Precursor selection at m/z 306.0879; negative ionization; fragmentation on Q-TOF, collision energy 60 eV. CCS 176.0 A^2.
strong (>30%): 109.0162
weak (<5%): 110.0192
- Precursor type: [M-H]-
- What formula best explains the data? C12H14ClN7O
- Tentative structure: O=C(Nc1nnc[nH]1)c1nc(N2CCCCC2)ncc1Cl
- What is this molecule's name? 5-chloro-2-(piperidin-1-yl)-N-(4H-1,2,4-triazol-3-yl)pyrimidine-4-carboxamide
